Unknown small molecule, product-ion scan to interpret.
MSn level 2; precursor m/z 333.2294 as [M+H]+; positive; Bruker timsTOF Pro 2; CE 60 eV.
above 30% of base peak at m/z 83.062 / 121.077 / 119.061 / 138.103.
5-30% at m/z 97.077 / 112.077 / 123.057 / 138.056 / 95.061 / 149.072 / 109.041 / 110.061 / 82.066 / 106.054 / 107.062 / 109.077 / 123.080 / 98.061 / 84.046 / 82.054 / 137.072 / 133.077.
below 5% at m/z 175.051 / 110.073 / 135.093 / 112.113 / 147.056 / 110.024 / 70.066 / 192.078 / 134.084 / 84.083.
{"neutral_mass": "332.2212", "precursor_ion": "C18H29N4O2+", "fragments": "138.103 C7H12N3+; 121.077 C7H9N2+; 119.061 C7H7N2+; 97.077 C5H9N2+; 83.062 C4H7N2+", "formula": "C18H28N4O2", "rdbe": "7", "groups": "amide, lactam, imidazole", "smiles": "C1(=O)CC(C(=O)N(CCC)CC2CC2)C(c2nccn2C)N1CC"}
